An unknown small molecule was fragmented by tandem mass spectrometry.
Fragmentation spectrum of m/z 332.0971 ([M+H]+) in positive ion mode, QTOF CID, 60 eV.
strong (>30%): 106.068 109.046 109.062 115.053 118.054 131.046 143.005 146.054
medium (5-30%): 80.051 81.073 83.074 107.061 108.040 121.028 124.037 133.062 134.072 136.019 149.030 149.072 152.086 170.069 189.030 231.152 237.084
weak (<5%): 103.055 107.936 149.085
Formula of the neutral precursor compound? C14H18FNO5S. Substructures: carboxylic acid; methoxy; sulfonamide; benzene ring; pyrrolidine; aryl fluoride. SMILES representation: COCC1(C(=O)O)CCCN1S(=O)(=O)Cc1cccc(F)c1.
